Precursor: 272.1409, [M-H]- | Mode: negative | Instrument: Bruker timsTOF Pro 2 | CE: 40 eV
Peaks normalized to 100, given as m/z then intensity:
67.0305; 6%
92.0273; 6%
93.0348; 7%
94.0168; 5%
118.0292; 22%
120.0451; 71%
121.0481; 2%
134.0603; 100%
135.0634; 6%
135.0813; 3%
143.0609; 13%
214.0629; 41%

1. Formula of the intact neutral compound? C15H19N3O2
2. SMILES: CC(C)Oc1ccc(C(C)NC(=O)c2cc[nH]n2)cc1
